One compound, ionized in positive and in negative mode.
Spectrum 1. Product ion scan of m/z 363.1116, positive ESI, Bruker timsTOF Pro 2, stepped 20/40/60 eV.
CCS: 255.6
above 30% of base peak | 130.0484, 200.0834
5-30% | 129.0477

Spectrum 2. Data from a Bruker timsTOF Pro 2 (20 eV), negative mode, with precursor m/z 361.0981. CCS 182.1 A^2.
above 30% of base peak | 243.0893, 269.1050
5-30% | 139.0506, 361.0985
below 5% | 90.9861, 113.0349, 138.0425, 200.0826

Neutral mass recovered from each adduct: 362.1043 from 363.1116 as [M+H]+; 362.1054 from 361.0981 as [M-H]-.
- Determine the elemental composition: C16H18N4O4S
- Assigned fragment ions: from the [M-H]- precursor, 269.1050 C14H13N4O2-; 243.0893 C12H11N4O2-; 200.0826 C11H10N3O-; 139.0506 C6H7N2O2-
- Give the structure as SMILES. c12ccccc1ncc(C(=O)NC(C)C(=O)N1CCS(=O)(=O)CC1)n2
